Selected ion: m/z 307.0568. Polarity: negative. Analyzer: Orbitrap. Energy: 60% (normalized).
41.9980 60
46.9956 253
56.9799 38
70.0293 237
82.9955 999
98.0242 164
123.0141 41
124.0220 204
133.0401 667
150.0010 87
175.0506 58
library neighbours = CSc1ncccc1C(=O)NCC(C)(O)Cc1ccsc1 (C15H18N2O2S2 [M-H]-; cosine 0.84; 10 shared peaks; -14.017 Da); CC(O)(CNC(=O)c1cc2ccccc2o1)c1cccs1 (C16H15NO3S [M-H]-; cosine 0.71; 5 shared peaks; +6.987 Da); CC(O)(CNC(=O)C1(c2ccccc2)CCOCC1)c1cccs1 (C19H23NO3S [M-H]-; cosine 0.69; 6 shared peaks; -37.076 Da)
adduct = [M-H]-
candidate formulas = C14H16N2O2S2 (-4.0 ppm), C7H18Cl2N4O5 (-4.4 ppm), C13H15ClF2O4 (+4.5 ppm), C10H12N8S2 (+4.7 ppm); 37 CHNOPSFCl formulas within 5 ppm
formula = C14H16N2O2S2
fragments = 133.0401 C7H5N2O-, 124.0220 C6H6NS-, 82.9955 C4H3S-, 70.0293 C3H4NO-, 46.9956 CH3S-
diagnostic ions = 41.9980 = cyanate
smiles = CSc1ncccc1C(=O)NCC(C)(O)c1cccs1
